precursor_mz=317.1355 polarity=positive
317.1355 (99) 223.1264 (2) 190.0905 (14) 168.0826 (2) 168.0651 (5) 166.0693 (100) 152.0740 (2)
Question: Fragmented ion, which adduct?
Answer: [M+H]+
Question: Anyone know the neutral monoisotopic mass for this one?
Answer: 316.1279
Question: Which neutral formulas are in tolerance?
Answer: C14H21F5S (-0.6 ppm), C14H24N2O2S2 (+1.0 ppm), C10H20F3N4O2P (+2.0 ppm); 51 CHNOPSFCl formulas within 10 ppm
Question: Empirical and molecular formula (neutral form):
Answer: C14H24N2O2S2
Question: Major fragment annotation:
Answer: 190.0905 C8H16NO2S+, 166.0693 C9H12NS+
Question: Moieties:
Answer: sulfone; tertiary amine; thiazole
Question: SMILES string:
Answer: CCc1nc2c(s1)C(N(C)CCS(=O)(=O)CC)CCC2
Question: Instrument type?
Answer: Bruker timsTOF Pro 2
Question: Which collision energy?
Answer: 20 eV
Question: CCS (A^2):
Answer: 170.1
